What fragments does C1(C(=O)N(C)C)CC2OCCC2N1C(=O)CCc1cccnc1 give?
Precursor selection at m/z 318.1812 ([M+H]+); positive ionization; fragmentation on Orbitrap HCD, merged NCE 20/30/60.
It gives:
SMALL: 84.080 [C5H10N+], 95.049 [C6H7O+], 227.118 [C14H15N2O+], 273.123 [C15H17N2O3+]
MEDIUM: 106.065 [C7H8N+], 185.128 [C9H17N2O2+]
LARGE: 94.065 [C6H8N+], 112.075 [C6H10NO+], 134.060 [C8H8NO+], 245.129 [C14H17N2O2+], 318.181 [C17H24N3O3+]
